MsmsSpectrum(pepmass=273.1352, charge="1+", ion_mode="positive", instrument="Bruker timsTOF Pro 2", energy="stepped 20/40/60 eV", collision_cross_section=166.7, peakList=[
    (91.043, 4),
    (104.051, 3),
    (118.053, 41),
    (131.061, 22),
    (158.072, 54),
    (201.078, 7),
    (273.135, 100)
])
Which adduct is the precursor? [M+H]+
Elemental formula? C14H16N4O2
Top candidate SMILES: COC(C)(C)c1nc(Cn2cnc3ccccc32)no1
